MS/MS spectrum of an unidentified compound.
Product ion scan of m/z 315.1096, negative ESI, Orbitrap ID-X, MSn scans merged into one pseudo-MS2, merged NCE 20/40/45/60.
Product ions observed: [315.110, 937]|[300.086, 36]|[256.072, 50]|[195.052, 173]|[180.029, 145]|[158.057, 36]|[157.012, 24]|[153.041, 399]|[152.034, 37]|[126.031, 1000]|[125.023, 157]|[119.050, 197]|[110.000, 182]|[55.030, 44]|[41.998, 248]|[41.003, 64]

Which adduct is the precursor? [M-H]-. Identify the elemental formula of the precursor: C15H15N4O4-. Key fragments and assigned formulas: 153.041 C5H5N4O2-; 126.031 C4H4N3O2-; 41.998 CNO-. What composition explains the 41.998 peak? CNO-. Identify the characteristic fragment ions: 41.998 = cyanate. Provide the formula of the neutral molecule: C15H16N4O4. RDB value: 10. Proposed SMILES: COc1nc(CNC(=O)c2ccc(C(C)=O)cc2)nc(OC)n1.
